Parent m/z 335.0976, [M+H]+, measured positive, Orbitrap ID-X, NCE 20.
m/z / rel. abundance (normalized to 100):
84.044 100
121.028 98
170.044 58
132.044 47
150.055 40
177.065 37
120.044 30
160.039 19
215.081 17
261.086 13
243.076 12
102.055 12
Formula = C14H14N4O6
Smiles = O=C(O)CCC(NC(=O)Cn1nnc2ccccc2c1=O)C(=O)O
